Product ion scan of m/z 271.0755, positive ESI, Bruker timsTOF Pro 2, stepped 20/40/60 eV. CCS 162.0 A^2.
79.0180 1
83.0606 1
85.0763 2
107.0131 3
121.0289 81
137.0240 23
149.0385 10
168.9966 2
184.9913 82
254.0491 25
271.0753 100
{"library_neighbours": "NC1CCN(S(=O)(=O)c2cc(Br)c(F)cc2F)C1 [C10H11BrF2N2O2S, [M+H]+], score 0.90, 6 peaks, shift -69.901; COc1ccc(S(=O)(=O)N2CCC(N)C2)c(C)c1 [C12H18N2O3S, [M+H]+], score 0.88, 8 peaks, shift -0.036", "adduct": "[M+H]+", "candidate_formulas": "C11H14N2O4S (+2.9 ppm), C9H16FO6P (+5.1 ppm), C12H15O5P (+9.3 ppm); 37 CHNOPSFCl formulas within 10 ppm", "formula": "C11H14N2O4S", "fragments": "254.0491 C11H12NO4S+, 184.9913 C7H5O4S+, 149.0385 C4H9N2O2S+, 121.0289 C7H5O2+, 107.0131 C6H3O2+", "neutral_losses": "H3N (ammonia) to 254.0491", "smiles": "NC1CCN(S(=O)(=O)c2ccc3c(c2)OCO3)C1"}
